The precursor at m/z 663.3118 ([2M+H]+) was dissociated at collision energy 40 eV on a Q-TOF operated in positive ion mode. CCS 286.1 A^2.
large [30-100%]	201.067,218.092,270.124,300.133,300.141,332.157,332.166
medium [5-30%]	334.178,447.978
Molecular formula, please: C17H21N3O4. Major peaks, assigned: 300.133 C16H18N3O3+, 270.124 C15H16N3O2+, 218.092 C11H12N3O2+, 201.067 C11H9N2O2+. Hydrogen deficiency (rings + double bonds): 9. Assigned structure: COc1ccc(-c2cc(C(=O)NC3COCCC3OC)[nH]n2)cc1.
